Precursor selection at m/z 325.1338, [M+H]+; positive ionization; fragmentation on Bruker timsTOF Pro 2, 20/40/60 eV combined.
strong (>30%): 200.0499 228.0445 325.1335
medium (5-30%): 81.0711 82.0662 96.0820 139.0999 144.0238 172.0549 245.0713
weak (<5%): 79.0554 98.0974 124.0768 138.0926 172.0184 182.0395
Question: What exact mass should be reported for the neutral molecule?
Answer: 324.1256
Question: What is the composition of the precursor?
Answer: C14H21N4O3S+
Question: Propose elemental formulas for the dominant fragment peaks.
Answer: 245.0713 C8H13N4O3S+; 228.0445 C8H10N3O3S+; 200.0499 C7H10N3O2S+; 172.0549 C6H10N3OS+; 144.0238 C4H6N3OS+; 96.0820 C6H10N+; 82.0662 C5H8N+; 81.0711 C6H9+
Question: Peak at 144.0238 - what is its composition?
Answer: C4H6N3OS+
Question: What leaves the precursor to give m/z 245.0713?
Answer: C6H8
Question: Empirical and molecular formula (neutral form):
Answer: C14H20N4O3S
Question: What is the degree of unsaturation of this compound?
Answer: 7
Question: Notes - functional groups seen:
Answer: amide, aniline nitrogen, piperidine, morpholine
Question: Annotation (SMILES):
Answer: O=C(COc1nsnc1N1CCOCC1)N1CCC2CC2C1
